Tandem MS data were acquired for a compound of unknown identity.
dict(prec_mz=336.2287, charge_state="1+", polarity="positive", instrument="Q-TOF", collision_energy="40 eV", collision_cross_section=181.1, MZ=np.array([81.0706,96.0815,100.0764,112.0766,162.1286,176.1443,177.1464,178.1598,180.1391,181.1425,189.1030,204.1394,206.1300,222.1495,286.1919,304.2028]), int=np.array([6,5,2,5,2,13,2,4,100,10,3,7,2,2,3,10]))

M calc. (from [M+H]+): 336.2287 - 1.0073 = 335.2214 Da
At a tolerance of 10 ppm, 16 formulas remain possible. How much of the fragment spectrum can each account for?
C18H29N3O3 +1.6 ppm, 92%
C12H30N7O2P +4.7 ppm, 83%
C11H26FN9O2 +6.2 ppm, 89%
C13H27F2N7O -9.2 ppm, 72%
C14H25N9O +9.6 ppm, 86%
Taking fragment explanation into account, C18H29N3O3 ranks highest (+1.6 ppm; RDBE 6).
Diagnostic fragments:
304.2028 C17H26N3O2+, loss of methanol (CH4O)
189.1030 C11H13N2O+, loss of C7H17NO2
180.1391 C11H18NO+, loss of C7H12N2O2
178.1598 C12H20N+, loss of C6H10N2O3
176.1443 C12H18N+, loss of C6H12N2O3
112.0766 C6H10NO+, loss of C12H20N2O2
96.0815 C6H10N+, loss of C12H20N2O3
81.0706 C6H9+, loss of C12H21N3O3
Explained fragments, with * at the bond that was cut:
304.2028 *C1(CN2CCCC(O)(Cc3nc(C4CC4)no3)C2)CCCC1
180.1391 *C1(O)CCCN(CC2(*)CCCC2)C1
81.0706 *CC1(*)CCCC1
Final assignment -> 3-[(3-cyclopropyl-1,2,4-oxadiazol-5-yl)methyl]-1-[(1-methoxycyclopentyl)methyl]piperidin-3-ol, C18H29N3O3, COC1(CN2CCCC(O)(Cc3nc(C4CC4)no3)C2)CCCC1
